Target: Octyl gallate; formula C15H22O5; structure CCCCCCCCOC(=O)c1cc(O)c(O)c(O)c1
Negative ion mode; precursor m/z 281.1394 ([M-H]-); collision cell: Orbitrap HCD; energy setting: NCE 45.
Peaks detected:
[124.016, 999] / [125.024, 308] / [169.014, 145] / [281.138, 77] / [168.006, 52] / [140.011, 33] / [123.008, 23]
